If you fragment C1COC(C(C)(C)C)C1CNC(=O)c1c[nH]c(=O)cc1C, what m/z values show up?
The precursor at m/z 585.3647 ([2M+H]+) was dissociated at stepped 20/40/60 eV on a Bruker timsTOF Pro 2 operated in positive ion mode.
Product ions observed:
strong (>30%): 136.0397 293.1870
medium (5-30%): 153.0667 158.1545 165.0670
